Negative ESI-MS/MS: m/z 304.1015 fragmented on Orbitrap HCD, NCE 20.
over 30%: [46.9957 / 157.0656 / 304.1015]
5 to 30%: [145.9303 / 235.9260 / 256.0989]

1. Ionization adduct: [M-H]-
2. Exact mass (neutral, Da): 305.1086
3. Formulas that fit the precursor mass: C8H21ClFN5O2S (-0.2 ppm), C16H19NO3S (+0.7 ppm), C11H22F3NOS2 (-2.3 ppm), C17H12FN5 (+3.6 ppm); 19 CHNOPSFCl formulas within 5 ppm
4. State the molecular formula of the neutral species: C16H19NO3S
5. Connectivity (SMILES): CSCCC(NCc1ccc(-c2ccccc2)o1)C(=O)O
